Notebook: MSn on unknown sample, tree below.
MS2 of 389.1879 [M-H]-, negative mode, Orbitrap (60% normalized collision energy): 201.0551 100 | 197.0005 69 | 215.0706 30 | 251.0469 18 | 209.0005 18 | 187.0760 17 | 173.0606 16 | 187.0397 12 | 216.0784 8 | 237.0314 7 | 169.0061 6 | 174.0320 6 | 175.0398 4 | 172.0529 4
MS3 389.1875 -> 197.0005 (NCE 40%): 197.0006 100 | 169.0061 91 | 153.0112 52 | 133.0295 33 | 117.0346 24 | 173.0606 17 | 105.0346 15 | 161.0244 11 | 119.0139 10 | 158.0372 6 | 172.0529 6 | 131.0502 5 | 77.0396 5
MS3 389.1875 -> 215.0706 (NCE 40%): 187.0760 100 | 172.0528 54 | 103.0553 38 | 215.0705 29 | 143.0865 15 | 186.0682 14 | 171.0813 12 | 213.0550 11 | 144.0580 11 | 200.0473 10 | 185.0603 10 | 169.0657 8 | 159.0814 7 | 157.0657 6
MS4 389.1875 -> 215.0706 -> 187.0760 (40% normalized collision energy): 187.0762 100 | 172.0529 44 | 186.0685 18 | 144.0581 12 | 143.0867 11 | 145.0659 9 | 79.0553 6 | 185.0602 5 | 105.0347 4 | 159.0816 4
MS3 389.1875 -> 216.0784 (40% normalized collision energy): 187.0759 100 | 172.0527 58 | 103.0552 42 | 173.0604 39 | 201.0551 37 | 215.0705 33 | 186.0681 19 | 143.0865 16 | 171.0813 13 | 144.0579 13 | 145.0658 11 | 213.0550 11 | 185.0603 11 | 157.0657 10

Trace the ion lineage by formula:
C23H30ClO3- -(C14H24)-> C9H6ClO3-
C23H30ClO3- -(C10H19Cl)-> C13H11O3- -(CO)-> C12H11O2-
C23H30ClO3- -(C10H18Cl)-> C13H12O3-
FORMULA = C23H31ClO3
SMILES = Cc1c(Cl)c(O)c(CC=C(C)CCC=C(C)CCC=C(C)C)c(O)c1C=O
NAME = Ilicicolin A
